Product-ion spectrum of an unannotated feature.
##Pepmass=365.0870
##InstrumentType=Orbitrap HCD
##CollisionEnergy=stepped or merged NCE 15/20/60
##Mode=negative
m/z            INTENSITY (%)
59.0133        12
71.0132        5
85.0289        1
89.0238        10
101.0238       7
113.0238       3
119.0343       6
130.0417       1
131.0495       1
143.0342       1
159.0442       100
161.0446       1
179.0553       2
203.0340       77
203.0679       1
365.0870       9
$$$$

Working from [M-H]-: M = 365.0870 + 1.0073 = 366.0943 Da.
How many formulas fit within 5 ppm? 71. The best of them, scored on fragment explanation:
C18H19FO5S +1.5 ppm, 99%
C11H11FN10O4 -1.6 ppm, 100%
C17H18O9 -2.2 ppm, 99%
C13H14F4N4O4 -2.3 ppm, 100%
Tie-break: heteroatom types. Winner C17H18O9 (-2.2 ppm, RDBE 9); runner-up C11H11FN10O4 needs more element kinds.
Diagnostic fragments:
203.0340 C11H7O4-, loss of an anhydrohexose (C6H10O5)
159.0442 C10H7O2-, loss of C7H10O7
119.0343 C4H7O4-, loss of C13H10O5
113.0238 C5H5O3-, loss of C12H12O6; hexuronic-acid or hexose ring fragment
101.0238 C4H5O3-, loss of C13H12O6
89.0238 C3H5O3-, loss of C14H12O6
71.0132 C3H3O2-, loss of C14H14O7
59.0133 C2H3O2-, loss of C15H14O7; acetate or sugar cross-ring ion
Here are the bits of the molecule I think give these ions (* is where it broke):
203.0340 *Oc1c(C=CC(=O)O)ccc2occc12
159.0442 *C=Cc1ccc2occc2c1O*
119.0343 *OC(CO)C(O)C(*)O
101.0238 *C(O)C(O)C(*)CO
Pretty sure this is Isopsoralenoside, C17H18O9, SMILES O=C(O)C=Cc1ccc2occc2c1OC1OC(CO)C(O)C(O)C1O.
Class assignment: Organic oxygen compounds > Organooxygen compounds > Carbohydrates and carbohydrate conjugates
